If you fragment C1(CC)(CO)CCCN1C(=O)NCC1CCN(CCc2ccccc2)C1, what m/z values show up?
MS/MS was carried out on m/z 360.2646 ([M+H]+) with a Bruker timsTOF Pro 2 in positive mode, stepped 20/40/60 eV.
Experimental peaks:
71.0492[3];
77.0386[3];
79.0542[4];
95.0860[4];
96.0822[3];
103.0546[3];
105.0704[43];
110.0968[2];
113.0965[4];
128.1073[2];
130.1232[17];
139.0870[6];
156.1022[4];
186.1281[4];
188.1432[3];
205.1703[3];
231.1499[100];
360.2653[42]
